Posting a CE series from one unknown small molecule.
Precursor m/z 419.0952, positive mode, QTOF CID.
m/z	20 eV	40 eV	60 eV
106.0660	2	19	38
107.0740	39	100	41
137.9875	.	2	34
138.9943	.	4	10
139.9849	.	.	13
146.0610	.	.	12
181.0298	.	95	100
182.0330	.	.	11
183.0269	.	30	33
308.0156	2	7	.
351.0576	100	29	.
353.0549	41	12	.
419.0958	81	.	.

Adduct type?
[M+H]+
Fragment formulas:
351.0576 C16H16ClN2O3S+, 146.0610 C9H8NO+, 107.0740 C7H9N+, 106.0660 C7H8N+
Formula:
C19H19ClN4O3S
What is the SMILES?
CN(c1ccccc1)S(=O)(=O)c1ccc(Cl)c(C(=O)NCCn2cccn2)c1
